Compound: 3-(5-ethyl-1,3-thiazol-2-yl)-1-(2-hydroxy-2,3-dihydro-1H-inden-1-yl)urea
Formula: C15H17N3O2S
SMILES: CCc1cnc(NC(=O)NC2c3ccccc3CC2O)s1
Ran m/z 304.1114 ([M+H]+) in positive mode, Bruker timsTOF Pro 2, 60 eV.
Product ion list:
LARGE: 77.039 79.054 87.026 102.037 103.055 105.070 114.025 129.049 133.065 155.028
MEDIUM: 85.011 91.054 101.017 112.009 115.055 126.996 140.004
SMALL: 85.970 157.024
CCS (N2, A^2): 168.7
